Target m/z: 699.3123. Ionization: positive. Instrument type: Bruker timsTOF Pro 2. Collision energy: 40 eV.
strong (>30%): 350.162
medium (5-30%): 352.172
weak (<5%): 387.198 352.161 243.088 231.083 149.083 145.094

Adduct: [2M+H]+. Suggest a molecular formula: C19H19N5O2. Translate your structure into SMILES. O=C(NCc1nc2cccnc2[nH]1)C1CC(=O)N(Cc2ccccc2)C1.
